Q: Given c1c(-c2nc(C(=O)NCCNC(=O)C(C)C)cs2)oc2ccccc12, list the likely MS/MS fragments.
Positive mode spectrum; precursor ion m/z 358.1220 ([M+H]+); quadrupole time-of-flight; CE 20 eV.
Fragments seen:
moderate (5–30 %): 114.0924 [C6H12NO+]
intense (> 30 %): 270.0701 [C14H12N3OS+], 271.0542 [C14H11N2O2S+], 288.0805 [C14H14N3O2S+], 358.1227 [C18H20N3O3S+]
Collision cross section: 191.4
